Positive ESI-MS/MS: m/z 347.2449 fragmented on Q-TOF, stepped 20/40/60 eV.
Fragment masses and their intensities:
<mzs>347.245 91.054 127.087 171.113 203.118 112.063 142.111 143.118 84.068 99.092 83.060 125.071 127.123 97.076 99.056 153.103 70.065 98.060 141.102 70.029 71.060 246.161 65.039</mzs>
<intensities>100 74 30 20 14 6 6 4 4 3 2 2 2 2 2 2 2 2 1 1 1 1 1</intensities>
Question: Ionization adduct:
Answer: [M+H]+
Question: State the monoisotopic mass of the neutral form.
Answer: 346.2369
Question: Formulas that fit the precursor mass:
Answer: C19H30N4O2 (+2.2 ppm), C14H31ClN8 (+4.6 ppm), C16H34N4O2S (-7.6 ppm), C19H35FO2S (+9.9 ppm); 18 CHNOPSFCl formulas within 10 ppm
Question: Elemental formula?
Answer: C19H30N4O2
Question: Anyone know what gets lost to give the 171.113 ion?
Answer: C11H16N2
Question: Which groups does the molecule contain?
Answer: alcohol, tertiary amine, urea, benzene ring, piperazine
Question: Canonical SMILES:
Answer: N1(CCCO)CCN(C(=O)N2CCN(Cc3ccccc3)CC2)CC1
Question: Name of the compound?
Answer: 3-[4-(4-benzylpiperazine-1-carbonyl)piperazin-1-yl]propan-1-ol
